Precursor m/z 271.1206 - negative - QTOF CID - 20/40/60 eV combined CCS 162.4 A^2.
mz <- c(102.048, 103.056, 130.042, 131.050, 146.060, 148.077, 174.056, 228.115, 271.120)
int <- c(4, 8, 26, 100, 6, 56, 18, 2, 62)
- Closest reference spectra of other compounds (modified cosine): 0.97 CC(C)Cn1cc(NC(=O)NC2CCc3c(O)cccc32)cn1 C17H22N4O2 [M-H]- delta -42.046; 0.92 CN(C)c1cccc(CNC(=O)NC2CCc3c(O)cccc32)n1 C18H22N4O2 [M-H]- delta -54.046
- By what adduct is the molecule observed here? [M-H]-
- Monoisotopic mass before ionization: 272.1273
- Provide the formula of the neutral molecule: C14H16N4O2
- In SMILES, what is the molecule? Cn1cc(NC(=O)NC2CCc3c(O)cccc32)cn1
